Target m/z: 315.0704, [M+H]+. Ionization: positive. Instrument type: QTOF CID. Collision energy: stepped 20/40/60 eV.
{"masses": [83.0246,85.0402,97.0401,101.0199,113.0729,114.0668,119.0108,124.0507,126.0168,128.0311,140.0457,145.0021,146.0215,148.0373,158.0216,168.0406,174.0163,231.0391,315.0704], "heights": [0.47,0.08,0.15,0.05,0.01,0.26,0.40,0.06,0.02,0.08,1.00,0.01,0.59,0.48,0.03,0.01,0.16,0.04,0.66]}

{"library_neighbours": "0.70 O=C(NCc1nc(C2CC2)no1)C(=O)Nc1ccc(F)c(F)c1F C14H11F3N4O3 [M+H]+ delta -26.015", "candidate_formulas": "C12H9F3N4O3 (+1.4 ppm), C13H14O9 (-2.1 ppm), C9H11ClN8O3 (-3.6 ppm), C10H14F3N2O4P (-3.8 ppm); 72 CHNOPSFCl formulas within 10 ppm", "formula": "C12H9F3N4O3", "fragments": "148.0373 C6H5F3N+, 146.0215 C6H3F3N+, 140.0457 C5H6N3O2+", "name": "N-[(3-methyl-1,2,4-oxadiazol-5-yl)methyl]-N'-(2,4,5-trifluorophenyl)ethanediamide", "smiles": "Cc1noc(CNC(=O)C(=O)Nc2cc(F)c(F)cc2F)n1"}
